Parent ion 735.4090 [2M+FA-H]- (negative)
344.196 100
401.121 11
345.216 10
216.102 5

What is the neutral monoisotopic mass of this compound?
345.2052
Neutral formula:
C19H27N3O3
What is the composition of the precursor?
C39H55N6O8-
Which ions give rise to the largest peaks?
344.196 C19H26N3O3-; 216.102 C13H14NO2-
IHD?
8
What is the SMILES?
O=C(NCC(=O)NC1CCNC(=O)CC1)c1ccc(C(C)(C)C)cc1
MS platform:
Bruker timsTOF Pro 2
Which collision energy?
60 eV
Collision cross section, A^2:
263.9
